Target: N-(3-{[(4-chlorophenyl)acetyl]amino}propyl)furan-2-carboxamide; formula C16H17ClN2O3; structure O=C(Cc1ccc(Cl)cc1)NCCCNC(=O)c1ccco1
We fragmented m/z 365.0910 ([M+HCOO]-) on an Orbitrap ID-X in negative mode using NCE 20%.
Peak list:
   Product m/z              I     annotation
       41.9980              6           CNO-
       44.9977             48
      125.0157              4        C7H6Cl-
      150.9948              4       C8H4ClO-
      167.0817              4     C8H11N2O2-
      193.0609             17      C9H9N2O3-
      251.0583              2  C12H12ClN2O2-
      319.0844            100  C16H16ClN2O3-
